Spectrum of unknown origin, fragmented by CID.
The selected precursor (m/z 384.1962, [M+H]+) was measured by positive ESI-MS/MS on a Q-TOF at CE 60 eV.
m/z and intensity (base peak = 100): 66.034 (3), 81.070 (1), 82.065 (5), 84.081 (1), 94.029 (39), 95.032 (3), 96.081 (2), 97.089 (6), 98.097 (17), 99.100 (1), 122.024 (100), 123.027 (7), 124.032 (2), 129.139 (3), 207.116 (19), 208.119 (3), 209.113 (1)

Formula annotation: C18H29N3O4S. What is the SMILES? C(=O)(c1cccnc1OCC(C)C)N1CCCC(CN(C)S(C)(=O)=O)C1. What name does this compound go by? N-methyl-N-({1-[2-(2-methylpropoxy)pyridine-3-carbonyl]piperidin-3-yl}methyl)methanesulfonamide.
